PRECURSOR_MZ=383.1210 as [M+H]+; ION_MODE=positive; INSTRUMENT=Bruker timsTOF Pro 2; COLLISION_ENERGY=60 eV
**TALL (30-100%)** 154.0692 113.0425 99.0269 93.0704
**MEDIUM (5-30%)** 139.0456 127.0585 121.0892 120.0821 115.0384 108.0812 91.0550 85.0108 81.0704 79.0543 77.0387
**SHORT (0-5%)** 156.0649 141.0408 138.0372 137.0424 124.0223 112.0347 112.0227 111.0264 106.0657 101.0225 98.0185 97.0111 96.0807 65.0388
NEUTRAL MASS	382.1133
PRECURSOR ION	C16H23N4O3S2+
FRAGMENTS	154.0692 C8H12NS+, 139.0456 C7H9NS+
FORMULA	C16H22N4O3S2
RDBE	8
GROUPS	sulfonamide; thiazole; pyrimidine
NAME	3-[(4-tert-butyl-1,3-thiazol-2-yl)methyl]-7-methanesulfonyl-3H,4H,5H,6H,7H,8H-pyrido[3,4-d]pyrimidin-4-one
SMILES	CC(C)(C)c1csc(Cn2cnc3c(c2=O)CCN(S(C)(=O)=O)C3)n1
